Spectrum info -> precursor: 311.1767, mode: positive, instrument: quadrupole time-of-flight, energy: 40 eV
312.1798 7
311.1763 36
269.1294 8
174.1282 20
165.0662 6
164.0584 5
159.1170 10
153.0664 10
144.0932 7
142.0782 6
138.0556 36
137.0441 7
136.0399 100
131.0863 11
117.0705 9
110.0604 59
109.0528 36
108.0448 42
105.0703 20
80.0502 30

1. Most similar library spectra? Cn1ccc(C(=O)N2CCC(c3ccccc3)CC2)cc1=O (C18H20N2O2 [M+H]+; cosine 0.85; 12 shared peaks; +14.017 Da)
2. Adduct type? [M+H]+
3. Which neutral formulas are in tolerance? C11H27ClN6S (-3.9 ppm), C19H22N2O2 (+4.2 ppm), C16H23F5 (-8.3 ppm), C9H26N8S2 (-8.9 ppm); 25 CHNOPSFCl formulas within 10 ppm
4. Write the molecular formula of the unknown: C19H22N2O2
5. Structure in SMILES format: C1C(c2ccccc2C)CC(C)N1C(=O)c1ccn(C)c(=O)c1
6. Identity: 1-methyl-4-[2-methyl-4-(2-methylphenyl)pyrrolidine-1-carbonyl]-1,2-dihydropyridin-2-one
